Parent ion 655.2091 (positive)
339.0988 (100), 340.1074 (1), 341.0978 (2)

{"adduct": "[2M+Na]+", "neutral_mass": "316.1091", "formula": "C16H17ClN4O", "instrument": "Bruker timsTOF Pro 2", "collision_energy": "stepped 20/40 eV", "ccs": "295.7"}
